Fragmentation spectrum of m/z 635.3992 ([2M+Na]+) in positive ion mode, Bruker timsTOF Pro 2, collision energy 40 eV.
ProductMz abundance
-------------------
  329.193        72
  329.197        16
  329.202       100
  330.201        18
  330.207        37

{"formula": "C16H26N4O2", "rdbe": "6"}
